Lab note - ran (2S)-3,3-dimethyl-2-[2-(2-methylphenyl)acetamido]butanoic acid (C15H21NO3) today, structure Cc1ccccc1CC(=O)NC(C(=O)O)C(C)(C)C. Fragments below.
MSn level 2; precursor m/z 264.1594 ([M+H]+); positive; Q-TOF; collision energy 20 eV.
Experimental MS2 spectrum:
86.0964 999
105.0702 541
218.1542 441
132.1023 338
CCS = 159.5
